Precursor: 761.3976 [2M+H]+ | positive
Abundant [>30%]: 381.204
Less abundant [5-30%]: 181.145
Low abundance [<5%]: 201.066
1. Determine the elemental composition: C20H24N6O2
2. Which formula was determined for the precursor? C40H49N12O4+
3. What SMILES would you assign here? CCn1cnnc1C1CCCN(C(=O)c2cc(-c3ccc(OC)cc3)n[nH]2)C1
4. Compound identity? 3-(4-ethyl-4H-1,2,4-triazol-3-yl)-1-[3-(4-methoxyphenyl)-1H-pyrazole-5-carbonyl]piperidine
5. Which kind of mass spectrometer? Bruker timsTOF Pro 2
6. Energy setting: 20/40/60 eV combined
7. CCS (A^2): 269.9
